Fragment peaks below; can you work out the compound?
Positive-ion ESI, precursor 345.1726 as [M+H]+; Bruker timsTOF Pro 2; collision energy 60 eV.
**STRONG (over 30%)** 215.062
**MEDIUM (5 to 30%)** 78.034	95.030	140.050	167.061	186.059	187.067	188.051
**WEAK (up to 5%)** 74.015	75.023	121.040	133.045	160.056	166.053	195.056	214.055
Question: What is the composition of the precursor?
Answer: C18H22FN4O2+
Question: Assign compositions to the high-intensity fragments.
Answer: 215.062 C12H8FN2O+; 167.061 C11H7N2+; 95.030 C6H4F+
Question: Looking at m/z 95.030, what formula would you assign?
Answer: C6H4F+
Question: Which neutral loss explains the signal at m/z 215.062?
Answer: C6H14N2O
Question: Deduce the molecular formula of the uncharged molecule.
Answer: C18H21FN4O2
Question: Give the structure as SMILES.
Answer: CC(C)(C)NC(=O)CNC(=O)c1cccnc1Nc1cccc(F)c1
